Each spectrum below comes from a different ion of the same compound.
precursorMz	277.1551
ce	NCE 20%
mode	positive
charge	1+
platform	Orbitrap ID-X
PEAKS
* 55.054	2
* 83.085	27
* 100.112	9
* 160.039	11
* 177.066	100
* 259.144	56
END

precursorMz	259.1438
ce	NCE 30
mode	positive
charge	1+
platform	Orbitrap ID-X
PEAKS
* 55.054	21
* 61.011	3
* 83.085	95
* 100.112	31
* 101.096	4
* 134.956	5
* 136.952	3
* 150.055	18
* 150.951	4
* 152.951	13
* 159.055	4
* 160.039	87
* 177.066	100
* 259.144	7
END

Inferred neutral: 276.1478 from 277.1551 as [M+H]+; 276.1471 from 259.1438 as [M+H-H2O]+
1. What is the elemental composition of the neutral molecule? C15H20N2O3
2. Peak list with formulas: from the [M+H]+ precursor, 259.144 C15H19N2O2+; 177.066 C9H9N2O2+; 160.039 C9H6NO2+; 100.112 C6H14N+; 83.085 C6H11+
3. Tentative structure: CC(C)(O)C(C)(C)NC(=O)Cc1noc2ccccc12
